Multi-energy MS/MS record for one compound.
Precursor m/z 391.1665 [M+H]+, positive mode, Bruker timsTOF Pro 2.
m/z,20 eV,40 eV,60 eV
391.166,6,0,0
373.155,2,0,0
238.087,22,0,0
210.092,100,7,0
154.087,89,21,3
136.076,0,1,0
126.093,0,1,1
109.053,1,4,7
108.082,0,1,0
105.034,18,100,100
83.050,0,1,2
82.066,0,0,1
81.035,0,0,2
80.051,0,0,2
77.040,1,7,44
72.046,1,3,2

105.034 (C7H5O+) becomes the base peak at high energy, while 210.092 (C14H12NO+) holds that role at low energy.
FRAGMENTS	238.087 C15H12NO2+, 210.092 C14H12NO+, 154.087 C8H12NO2+, 105.034 C7H5O+, 77.040 C6H5+
FORMULA	C23H22N2O4
SMILES	O=C(NC(C(=O)N1CCOC(c2ccco2)C1)c1ccccc1)c1ccccc1
